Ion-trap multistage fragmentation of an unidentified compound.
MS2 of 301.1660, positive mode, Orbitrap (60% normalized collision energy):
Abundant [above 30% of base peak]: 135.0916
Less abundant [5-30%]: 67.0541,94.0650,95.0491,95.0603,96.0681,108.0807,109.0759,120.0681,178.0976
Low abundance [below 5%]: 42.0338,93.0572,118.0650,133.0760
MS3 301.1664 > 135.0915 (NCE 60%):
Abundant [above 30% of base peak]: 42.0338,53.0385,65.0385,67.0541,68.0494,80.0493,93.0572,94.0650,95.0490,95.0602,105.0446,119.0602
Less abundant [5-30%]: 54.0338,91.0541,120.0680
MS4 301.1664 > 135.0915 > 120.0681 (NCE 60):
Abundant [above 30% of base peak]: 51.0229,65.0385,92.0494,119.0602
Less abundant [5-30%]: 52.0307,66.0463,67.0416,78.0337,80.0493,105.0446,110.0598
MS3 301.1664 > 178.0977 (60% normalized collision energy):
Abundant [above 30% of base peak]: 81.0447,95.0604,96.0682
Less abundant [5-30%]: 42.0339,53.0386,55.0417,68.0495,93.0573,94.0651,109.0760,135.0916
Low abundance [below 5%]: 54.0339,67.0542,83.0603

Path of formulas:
C16H21N4O2+ -(C8H10N2O2)-> C8H11N2+ -(CH3)-> C7H8N2+
C16H21N4O2+ -(C7H9NO)-> C9H12N3O+
{"adduct": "[M+H]+", "formula": "C16H20N4O2", "smiles": "COc1cccc(NC(=O)NC2CCCc3nn(C)cc32)c1"}
